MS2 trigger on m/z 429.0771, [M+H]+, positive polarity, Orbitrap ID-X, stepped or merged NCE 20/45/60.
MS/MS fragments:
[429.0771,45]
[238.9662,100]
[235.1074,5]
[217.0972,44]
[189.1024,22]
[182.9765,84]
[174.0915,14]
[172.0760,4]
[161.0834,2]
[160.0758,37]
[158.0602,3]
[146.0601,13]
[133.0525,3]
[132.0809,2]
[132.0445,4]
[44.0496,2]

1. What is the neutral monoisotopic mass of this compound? 428.0694
2. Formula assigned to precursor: C22H19Cl2N2O3+
3. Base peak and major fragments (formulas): 238.9662 C11H5Cl2O2+; 217.0972 C12H13N2O2+; 189.1024 C11H13N2O+; 182.9765 C9H5Cl2+; 160.0758 C10H10NO+
4. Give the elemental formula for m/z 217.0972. C12H13N2O2+
5. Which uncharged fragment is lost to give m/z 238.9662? C11H14N2O
6. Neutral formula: C22H18Cl2N2O3
7. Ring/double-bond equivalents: 14
8. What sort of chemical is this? Alkaloids and derivatives > Lupin alkaloids > Cytisine and derivatives
9. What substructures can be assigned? amide; benzene ring; pyridine; piperidine; furan; aryl chloride
10. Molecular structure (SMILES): O=C(c1ccc(-c2c(Cl)cccc2Cl)o1)N1CC2CC(C1)c1cccc(=O)n1C2
